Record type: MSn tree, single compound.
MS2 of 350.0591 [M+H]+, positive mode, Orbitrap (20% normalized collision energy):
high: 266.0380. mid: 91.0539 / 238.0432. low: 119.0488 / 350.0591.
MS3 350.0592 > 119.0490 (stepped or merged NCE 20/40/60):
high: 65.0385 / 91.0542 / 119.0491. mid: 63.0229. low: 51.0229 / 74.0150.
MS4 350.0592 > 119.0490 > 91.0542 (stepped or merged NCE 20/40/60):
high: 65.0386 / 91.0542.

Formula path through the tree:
C17H14ClFNO4+ -(C9H7ClFNO3)-> C8H7O+ -(CO)-> C7H7+
{"formula": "C17H13ClFNO4", "class": "Benzene and substituted derivatives / 2-phenoxypropionic acid esters", "smiles": "C#CCOC(=O)C(C)Oc1ccc(Oc2ncc(Cl)cc2F)cc1", "name": "Clodinafop-Propargyl"}
